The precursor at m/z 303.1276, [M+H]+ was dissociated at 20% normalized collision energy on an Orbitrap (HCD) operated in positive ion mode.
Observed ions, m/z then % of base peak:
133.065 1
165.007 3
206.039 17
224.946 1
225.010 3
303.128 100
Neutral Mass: 302.1201
Fragments: 206.039 C9H8N3OS+
Formula: C15H18N4OS
Groups: amide; piperidine; thiophene; pyrimidine
Smiles: Cc1c(C(=O)N2CCCC3CC32)sc2nc(C)nc(N)c12
